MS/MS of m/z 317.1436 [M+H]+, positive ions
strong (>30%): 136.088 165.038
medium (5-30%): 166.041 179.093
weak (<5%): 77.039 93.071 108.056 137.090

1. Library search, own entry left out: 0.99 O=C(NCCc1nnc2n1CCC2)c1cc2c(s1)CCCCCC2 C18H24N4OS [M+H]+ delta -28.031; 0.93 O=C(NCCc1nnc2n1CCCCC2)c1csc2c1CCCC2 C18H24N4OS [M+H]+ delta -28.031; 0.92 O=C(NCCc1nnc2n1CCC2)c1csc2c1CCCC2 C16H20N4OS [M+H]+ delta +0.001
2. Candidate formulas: C16H20N4OS (+1.7 ppm), C13H18F6N2 (-3.5 ppm), C18H18F2N2O (-7.6 ppm), C12H22F2O7 (+9.4 ppm), C20H22ClF (-9.8 ppm); 43 CHNOPSFCl formulas within 10 ppm
3. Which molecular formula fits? C16H20N4OS
4. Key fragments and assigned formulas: 179.093 C8H11N4O+; 165.038 C9H9OS+; 136.088 C7H10N3+; 108.056 C5H6N3+
5. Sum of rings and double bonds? 9
6. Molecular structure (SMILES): O=C(NCCc1nnc2n1CCC2)c1cc2c(s1)CCCC2
7. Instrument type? Bruker timsTOF Pro 2
8. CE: 40 eV
9. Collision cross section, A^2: 182.1
